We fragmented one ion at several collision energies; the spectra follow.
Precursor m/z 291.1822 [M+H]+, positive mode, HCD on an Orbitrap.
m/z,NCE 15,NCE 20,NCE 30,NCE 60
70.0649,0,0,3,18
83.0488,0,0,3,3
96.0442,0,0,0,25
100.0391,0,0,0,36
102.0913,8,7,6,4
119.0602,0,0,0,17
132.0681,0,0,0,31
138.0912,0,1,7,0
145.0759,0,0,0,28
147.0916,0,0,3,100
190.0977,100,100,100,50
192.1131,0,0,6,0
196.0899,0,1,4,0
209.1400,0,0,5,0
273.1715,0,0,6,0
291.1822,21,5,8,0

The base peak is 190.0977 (C10H12N3O+) when the collision energy is low and 147.0916 (C9H11N2+) when it is high.
Assign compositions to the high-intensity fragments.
190.0977 C10H12N3O+; 147.0916 C9H11N2+; 145.0759 C9H9N2+; 132.0681 C8H8N2+; 119.0602 C7H7N2+; 100.0391 C4H6NO2+; 96.0442 C5H6NO+; 70.0649 C4H8N+
Which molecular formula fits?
C15H22N4O2
Propose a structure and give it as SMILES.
COC1CCN(C(=O)NC2CCN(c3ccccn3)C2)C1
